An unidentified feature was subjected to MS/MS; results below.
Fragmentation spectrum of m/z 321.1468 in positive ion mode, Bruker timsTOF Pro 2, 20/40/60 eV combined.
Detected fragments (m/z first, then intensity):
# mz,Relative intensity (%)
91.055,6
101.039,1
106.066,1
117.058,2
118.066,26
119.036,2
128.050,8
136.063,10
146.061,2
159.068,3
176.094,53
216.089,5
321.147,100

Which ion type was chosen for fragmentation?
[M+H]+
Molecular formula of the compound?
C17H16N6O
Write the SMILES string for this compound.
O=C1Nc2ccccc2CC1Nc1ncnc2c1ncn2C1CC1
